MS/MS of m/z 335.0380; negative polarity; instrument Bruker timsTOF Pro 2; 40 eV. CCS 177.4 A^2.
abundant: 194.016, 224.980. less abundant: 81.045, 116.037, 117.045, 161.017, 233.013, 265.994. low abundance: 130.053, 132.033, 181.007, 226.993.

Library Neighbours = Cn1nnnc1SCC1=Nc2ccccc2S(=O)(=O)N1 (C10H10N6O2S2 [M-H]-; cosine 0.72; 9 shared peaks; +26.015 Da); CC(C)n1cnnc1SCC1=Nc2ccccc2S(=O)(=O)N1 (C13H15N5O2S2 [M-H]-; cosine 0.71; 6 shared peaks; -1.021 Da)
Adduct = [M-H]-
Formula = C12H12N6O2S2
Fragments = 265.994 C9H6N4O2S2-, 224.980 C8H5N2O2S2-, 117.045 C7H5N2-
Groups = sulfonamide; thioether; benzene ring
Smiles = C=CCn1nnnc1SCC1=Nc2ccccc2S(=O)(=O)N1
